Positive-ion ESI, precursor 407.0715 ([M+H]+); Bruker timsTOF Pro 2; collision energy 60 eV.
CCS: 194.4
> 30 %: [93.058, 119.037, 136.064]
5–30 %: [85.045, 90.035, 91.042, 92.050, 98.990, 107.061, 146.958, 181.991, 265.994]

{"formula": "C16H17F3N2O3S2", "smiles": "CCC(CC(F)(F)F)NC(=O)c1ccc(NS(=O)(=O)c2cccs2)cc1"}
